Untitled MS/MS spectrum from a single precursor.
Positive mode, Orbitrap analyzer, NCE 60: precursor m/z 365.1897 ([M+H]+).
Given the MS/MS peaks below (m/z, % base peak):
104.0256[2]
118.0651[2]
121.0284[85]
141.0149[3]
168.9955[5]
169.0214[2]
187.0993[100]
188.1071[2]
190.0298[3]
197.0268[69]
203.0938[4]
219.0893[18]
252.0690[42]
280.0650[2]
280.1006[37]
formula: C19H28N2O3S
smiles: CCS(=O)(=O)c1ccc(C(=O)N2CCCC2CN2CCCCC2)cc1
